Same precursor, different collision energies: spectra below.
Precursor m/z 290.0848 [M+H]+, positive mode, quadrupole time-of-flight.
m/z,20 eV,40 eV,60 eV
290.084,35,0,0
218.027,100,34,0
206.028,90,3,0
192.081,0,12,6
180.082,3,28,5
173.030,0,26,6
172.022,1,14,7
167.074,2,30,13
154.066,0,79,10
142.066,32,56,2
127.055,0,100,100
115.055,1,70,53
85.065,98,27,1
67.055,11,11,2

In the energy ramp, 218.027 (C11H8NO2S+) starts as the base peak and 127.055 (C10H7+) ends as it.
{"fragments": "218.027 C11H8NO2S+; 206.028 C10H8NO2S+; 192.081 C14H10N+; 180.082 C13H10N+; 173.030 C10H7NS+; 172.022 C10H6NS+; 154.066 C11H8N+; 142.066 C10H8N+", "formula": "C15H15NO3S", "smiles": "O=S1(=O)c2cccc3cccc(c23)N1CC1CCCO1"}
